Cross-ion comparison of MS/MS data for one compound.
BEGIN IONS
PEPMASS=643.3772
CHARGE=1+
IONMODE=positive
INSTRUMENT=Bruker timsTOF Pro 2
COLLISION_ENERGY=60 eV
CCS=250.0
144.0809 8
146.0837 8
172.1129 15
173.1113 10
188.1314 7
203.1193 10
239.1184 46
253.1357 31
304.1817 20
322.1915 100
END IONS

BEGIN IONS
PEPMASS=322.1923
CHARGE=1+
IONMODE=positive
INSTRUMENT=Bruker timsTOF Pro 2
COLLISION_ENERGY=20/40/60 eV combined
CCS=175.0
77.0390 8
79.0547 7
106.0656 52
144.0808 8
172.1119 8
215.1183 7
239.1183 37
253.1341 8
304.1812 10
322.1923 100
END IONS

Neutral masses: 321.1850 from 643.3772 as [2M+H]+, 321.1850 from 322.1923 as [M+H]+.
{"formula": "C20H23N3O", "fragments": "from the [M+H]+ precursor, 304.1812 C20H22N3+, 239.1183 C15H15N2O+, 172.1119 C12H14N+, 144.0808 C10H10N+, 106.0656 C7H8N+", "smiles": "CCc1ccnc(C(=O)N2CC3CCCN3Cc3ccccc32)c1"}
